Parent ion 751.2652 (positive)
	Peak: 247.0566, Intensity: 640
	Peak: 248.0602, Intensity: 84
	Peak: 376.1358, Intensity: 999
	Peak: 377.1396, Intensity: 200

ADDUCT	[2M+H]+
NEUTRAL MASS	375.1282
FORMULA	C20H19F2NO4
SMILES	C1CC(C(=O)O)CCN1C(=O)c1ccc(-c2ccc(OC)cc2F)cc1F
INSTRUMENT	Bruker timsTOF Pro 2
COLLISION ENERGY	stepped 20/40/60 eV
CCS	277.5
